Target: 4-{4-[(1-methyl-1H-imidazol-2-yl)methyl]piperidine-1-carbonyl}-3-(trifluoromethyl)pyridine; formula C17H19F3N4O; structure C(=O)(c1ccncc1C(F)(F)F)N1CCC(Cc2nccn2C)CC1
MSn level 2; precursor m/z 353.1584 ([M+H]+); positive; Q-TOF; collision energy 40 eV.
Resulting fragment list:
质荷比;相对强度
95.0610;0.15
96.0689;0.31
109.0770;0.05
135.0922;0.11
146.0218;0.08
147.0926;0.03
148.0378;0.03
148.0996;0.03
159.0923;0.04
161.1083;0.03
163.1235;0.75
174.0168;0.23
197.0716;0.04
293.1401;0.09
313.1474;0.03
333.1525;0.03
353.1594;1.00
CCS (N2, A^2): 174.1
